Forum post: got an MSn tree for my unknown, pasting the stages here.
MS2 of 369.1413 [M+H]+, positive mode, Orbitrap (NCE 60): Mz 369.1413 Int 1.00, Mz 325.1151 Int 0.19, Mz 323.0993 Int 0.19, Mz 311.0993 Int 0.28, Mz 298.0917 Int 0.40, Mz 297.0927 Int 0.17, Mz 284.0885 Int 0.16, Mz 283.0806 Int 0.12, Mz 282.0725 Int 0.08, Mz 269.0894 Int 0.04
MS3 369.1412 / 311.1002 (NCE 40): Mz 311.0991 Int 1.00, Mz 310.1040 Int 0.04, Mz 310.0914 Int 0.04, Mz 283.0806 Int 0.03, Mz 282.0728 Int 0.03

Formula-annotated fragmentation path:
C21H19F2N2O2+, minus C3H6O gives C18H13F2N2O+
Formula	C21H18F2N2O2
Smiles	Oc1c(F)cc(-c2cnccc2-c2ccc(N3CCOCC3)cc2)cc1F
